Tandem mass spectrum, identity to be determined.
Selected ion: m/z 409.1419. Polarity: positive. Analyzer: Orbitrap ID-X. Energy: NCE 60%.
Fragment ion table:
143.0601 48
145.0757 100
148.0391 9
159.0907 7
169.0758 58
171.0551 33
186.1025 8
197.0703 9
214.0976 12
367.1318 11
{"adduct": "[M+H]+", "formula": "C22H21ClN4O2", "smiles": "CC(=O)Nc1cccc2c(C(=O)N3CCN(c4ccccc4Cl)CC3)ccnc12", "name": "N-{4-[4-(2-CHLOROPHENYL)PIPERAZINE-1-CARBONYL]QUINOLIN-8-YL}ACETAMIDE"}
